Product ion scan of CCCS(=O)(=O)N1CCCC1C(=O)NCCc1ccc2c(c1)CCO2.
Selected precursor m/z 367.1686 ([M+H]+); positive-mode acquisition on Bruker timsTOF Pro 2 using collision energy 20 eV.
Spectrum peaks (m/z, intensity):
**Tall [30-100%]** 70.0656 [C4H8N+] 147.0816 [C10H11O+] 176.0748 [C7H14NO2S+] 367.1694 [C18H27N2O4S+]
**Medium [5-30%]** 178.0718
**Short [0-5%]** 261.1608 [C15H21N2O2+]
